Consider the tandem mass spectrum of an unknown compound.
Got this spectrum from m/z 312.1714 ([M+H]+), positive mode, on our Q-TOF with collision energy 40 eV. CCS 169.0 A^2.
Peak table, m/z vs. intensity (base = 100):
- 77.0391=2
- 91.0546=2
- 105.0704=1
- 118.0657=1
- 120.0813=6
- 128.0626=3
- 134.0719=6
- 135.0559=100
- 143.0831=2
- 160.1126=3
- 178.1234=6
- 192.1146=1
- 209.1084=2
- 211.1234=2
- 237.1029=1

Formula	C18H21N3O2
Name	4-{1H,4H,5H,6H-cyclopenta[c]pyrazole-3-carbonyl}-5-methyl-2-phenylmorpholine
Smiles	CC1COC(c2ccccc2)CN1C(=O)c1n[nH]c2c1CCC2
